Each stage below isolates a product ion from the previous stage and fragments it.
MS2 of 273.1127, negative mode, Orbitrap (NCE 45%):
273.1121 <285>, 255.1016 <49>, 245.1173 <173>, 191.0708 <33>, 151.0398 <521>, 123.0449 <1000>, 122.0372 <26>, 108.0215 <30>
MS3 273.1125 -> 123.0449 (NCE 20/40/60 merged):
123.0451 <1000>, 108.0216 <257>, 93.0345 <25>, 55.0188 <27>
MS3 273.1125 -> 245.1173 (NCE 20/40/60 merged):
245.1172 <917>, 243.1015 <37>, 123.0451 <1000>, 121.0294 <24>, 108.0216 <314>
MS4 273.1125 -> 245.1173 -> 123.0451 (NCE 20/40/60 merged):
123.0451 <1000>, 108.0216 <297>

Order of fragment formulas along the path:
C16H17O4- -(C9H10O2)-> C7H7O2-
C16H17O4- -(CO)-> C15H17O3- -(C8H10O)-> C7H7O2-
{"adduct": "[M-H]-", "formula": "C16H18O4", "smiles": "CC1=C(O)C(=O)C23CC(=O)CCC2C=CC(C)C3C1=O"}
